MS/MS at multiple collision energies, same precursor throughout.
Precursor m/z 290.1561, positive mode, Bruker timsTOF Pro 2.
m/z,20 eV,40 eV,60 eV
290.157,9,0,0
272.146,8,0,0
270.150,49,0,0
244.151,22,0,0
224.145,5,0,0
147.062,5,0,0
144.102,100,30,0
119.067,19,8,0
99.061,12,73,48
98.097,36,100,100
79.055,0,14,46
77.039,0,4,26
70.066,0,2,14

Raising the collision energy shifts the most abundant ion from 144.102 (C7H14NO2+) to 98.097 (C6H12N+).
The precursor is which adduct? [M+H]+. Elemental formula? C14H21F2NO3. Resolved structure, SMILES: CC1CCCN(C(=O)C2CCC(F)(F)CC2)C1C(=O)O.
